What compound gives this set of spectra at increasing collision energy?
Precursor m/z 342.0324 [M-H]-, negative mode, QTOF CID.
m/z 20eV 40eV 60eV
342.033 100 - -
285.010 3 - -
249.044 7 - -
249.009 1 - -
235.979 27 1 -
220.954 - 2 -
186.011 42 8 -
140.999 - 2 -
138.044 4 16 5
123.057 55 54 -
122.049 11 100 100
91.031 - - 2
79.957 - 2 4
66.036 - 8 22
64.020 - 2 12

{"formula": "C13H14ClN3O4S", "smiles": "CNC(=O)c1cc(S(=O)(=O)Nc2ccc(OC)c(Cl)c2)c[nH]1"}
